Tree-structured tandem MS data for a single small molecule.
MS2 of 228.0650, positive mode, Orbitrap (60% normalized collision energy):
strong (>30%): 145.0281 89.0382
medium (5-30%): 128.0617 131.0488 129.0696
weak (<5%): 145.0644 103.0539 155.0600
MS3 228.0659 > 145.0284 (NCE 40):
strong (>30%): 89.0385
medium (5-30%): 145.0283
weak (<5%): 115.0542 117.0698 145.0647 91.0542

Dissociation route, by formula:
C13H10NO3+ -(C4H5NO)-> C9H5O2+
What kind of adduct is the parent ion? [M+H-H2O]+
Empirical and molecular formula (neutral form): C13H11NO4
What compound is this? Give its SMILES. O=C(NC1(C(=O)O)CC1)c1cc2ccccc2o1
